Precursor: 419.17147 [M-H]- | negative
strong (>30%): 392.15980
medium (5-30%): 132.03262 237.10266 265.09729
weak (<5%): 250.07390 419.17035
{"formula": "C23H24N4O4", "neutral_losses": "CHN (hydrogen cyanide) to 392.15980", "name": "brensocatib", "smiles": "Cn1c(=O)oc2ccc(-c3ccc(CC(C#N)NC(=O)C4CNCCCO4)cc3)cc21", "instrument": "Orbitrap ID-X, MSn scans merged into one pseudo-MS2", "collision_energy": "stepped or merged NCE 15/20/40/60"}
